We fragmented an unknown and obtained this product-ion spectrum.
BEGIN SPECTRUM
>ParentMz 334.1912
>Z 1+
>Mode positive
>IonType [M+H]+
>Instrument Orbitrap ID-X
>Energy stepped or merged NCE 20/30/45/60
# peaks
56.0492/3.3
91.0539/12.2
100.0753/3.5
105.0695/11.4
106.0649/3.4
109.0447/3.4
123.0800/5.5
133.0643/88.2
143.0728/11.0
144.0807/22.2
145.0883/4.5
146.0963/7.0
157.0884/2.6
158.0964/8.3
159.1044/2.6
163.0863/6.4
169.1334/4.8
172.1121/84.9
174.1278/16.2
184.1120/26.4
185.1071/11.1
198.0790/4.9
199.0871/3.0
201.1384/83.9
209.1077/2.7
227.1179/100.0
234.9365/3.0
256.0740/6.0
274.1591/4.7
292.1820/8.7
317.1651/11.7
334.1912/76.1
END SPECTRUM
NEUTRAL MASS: 333.1841
PRECURSOR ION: C21H24N3O+
FRAGMENTS: 317.1651 C21H21N2O+, 227.1179 C14H15N2O+, 201.1384 C13H17N2+, 184.1120 C13H14N+, 174.1278 C12H16N+, 172.1121 C12H14N+, 144.0807 C10H10N+, 91.0539 C7H7+
NEUTRAL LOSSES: H3N (ammonia) to 317.1651
DIAGNOSTIC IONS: 91.0539 = benzyl/tropylium
FORMULA: C21H23N3O
RDBE: 12
GROUPS: urea, benzene ring, indole
NAME: N-benzyl-1-ethyl-1,3,4,6-tetrahydro-5H-azepino[5,4,3-cd]indole-5-carboxamide
SMILES: CCn1cc2c3c(cccc31)CN(C(=O)NCc1ccccc1)CC2
